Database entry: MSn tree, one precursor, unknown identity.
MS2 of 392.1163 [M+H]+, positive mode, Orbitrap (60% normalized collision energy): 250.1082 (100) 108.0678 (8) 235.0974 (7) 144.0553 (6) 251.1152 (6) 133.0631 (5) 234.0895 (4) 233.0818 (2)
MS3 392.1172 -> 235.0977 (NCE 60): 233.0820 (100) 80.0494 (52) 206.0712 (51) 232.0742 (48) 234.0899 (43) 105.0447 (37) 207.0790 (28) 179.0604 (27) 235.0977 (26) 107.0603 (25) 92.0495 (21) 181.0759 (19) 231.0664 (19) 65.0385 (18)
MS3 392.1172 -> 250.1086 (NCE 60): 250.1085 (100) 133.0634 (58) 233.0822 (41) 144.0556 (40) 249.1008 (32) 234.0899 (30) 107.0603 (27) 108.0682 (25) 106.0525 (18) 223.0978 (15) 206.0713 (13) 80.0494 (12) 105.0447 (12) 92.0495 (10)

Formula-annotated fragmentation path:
C20H18N5O2S+ -(C6H7NO2S)-> C14H11N4+
C20H18N5O2S+ -(C6H6O2S)-> C14H12N5+
1. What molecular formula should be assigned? C20H17N5O2S
2. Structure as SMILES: Nc1ccc(Nc2nc3ccccc3nc2NS(=O)(=O)c2ccccc2)cc1
